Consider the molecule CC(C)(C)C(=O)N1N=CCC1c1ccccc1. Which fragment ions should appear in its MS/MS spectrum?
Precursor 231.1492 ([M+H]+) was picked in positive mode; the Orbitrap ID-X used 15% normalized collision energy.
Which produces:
57.0697 94 C4H9+
69.0444 23 C3H5N2+
115.0539 201 C9H7+
130.0649 24 C9H8N+
147.0914 21 C9H11N2+
231.1495 999 C14H19N2O+
